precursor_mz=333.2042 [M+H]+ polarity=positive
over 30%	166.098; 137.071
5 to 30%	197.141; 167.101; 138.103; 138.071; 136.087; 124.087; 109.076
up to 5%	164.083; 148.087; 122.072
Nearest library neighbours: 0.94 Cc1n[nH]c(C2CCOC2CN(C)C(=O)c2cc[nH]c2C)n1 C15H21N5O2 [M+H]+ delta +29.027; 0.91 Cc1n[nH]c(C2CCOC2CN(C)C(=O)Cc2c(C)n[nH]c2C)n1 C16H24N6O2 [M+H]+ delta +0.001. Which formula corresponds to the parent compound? C16H24N6O2. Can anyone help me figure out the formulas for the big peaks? 197.141 C9H17N4O+; 166.098 C8H12N3O+; 138.103 C7H12N3+; 137.071 C7H9N2O+; 136.087 C7H10N3+; 124.087 C6H10N3+; 122.072 C6H8N3+; 109.076 C6H9N2+. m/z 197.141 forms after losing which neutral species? C7H8N2O. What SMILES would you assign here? Cc1cc(CC(=O)N(C)CC2OCCC2c2nc(C)n[nH]2)n(C)n1. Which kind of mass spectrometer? Bruker timsTOF Pro 2. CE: 40 eV. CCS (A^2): 180.4.
